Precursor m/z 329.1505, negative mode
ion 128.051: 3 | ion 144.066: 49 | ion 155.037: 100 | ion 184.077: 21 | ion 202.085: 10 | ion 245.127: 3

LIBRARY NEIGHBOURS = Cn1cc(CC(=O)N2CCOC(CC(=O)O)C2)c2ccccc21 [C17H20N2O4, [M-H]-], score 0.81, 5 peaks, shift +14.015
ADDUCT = [M-H]-
FORMULA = C18H22N2O4
GROUPS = carboxylic acid; amide; benzene ring; indole; morpholine
SMILES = CCn1cc(CC(=O)N2CCOC(CC(=O)O)C2)c2ccccc21
INSTRUMENT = Bruker timsTOF Pro 2
COLLISION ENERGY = 40 eV
CCS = 186.5
